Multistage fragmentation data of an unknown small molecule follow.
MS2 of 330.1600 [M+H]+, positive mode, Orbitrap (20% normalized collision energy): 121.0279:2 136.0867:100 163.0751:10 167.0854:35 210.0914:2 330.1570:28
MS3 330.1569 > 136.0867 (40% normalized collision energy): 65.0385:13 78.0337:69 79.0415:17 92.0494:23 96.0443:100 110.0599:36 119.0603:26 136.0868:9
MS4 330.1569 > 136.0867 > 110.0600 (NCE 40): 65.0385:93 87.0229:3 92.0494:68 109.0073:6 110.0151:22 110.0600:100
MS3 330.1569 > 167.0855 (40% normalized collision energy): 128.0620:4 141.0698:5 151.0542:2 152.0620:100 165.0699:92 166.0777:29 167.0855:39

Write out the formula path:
C21H20N3O+ -(C14H10O)-> C7H10N3+
C21H20N3O+ -(C8H9N3O)-> C13H11+
formula	C21H19N3O
smiles	CC(=NNC(=O)C(c1ccccc1)c1ccccc1)c1ccccn1
